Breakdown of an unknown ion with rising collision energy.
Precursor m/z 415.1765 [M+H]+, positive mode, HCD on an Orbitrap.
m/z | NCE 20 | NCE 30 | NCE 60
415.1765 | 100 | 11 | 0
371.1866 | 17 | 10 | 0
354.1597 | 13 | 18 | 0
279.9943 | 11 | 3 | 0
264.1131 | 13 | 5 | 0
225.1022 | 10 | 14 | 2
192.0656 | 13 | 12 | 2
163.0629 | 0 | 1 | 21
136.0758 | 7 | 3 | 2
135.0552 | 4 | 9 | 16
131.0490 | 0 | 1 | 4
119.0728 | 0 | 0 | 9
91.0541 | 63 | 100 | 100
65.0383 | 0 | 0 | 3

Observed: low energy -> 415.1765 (C24H23N4O3+) base peak; high energy -> 91.0541 (C7H7+) base peak.
Fragments: 371.1866 C23H23N4O+; 264.1131 C16H14N3O+; 192.0656 C10H10NO3+; 163.0629 C9H9NO2+; 91.0541 C7H7+
Formula: C24H22N4O3
Smiles: c1(C(C)NC(=O)OCc2ccccc2)ccc(C(=O)Nc2ccnc3[nH]ccc23)cc1
